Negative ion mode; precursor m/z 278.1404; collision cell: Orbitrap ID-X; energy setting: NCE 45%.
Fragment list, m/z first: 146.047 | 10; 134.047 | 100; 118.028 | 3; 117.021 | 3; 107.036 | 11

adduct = [M-H]-
neutral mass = 279.1484
precursor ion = C16H16N5-
formula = C16H17N5
rdbe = 11
smiles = c1ccc2c(c1)CCCC2CNc1ncnc2[nH]ncc12
